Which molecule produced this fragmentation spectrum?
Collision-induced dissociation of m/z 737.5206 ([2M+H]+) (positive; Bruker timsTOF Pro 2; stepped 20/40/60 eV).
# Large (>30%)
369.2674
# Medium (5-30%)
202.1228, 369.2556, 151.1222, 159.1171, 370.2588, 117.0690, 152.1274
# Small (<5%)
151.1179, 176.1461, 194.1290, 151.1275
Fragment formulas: 202.1228 C13H16NO+, 159.1171 C12H15+, 151.1222 C9H15N2+. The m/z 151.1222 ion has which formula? C9H15N2+. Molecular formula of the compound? C22H32N4O. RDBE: 9. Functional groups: urea; benzene ring; pyrazole. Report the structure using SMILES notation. c1ccc2c(c1)CCN(C(=O)NC(C)Cc1c(C)nn(C)c1C)CC2(C)C.
